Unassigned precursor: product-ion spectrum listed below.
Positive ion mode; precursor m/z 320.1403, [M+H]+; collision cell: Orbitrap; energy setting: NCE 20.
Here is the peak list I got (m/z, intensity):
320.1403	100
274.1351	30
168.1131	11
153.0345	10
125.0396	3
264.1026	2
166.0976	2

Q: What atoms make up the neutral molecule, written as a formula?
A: C16H18FN3O3
Q: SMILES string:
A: Cc1noc(C2CCN(C(C(=O)O)c3ccccc3F)CC2)n1
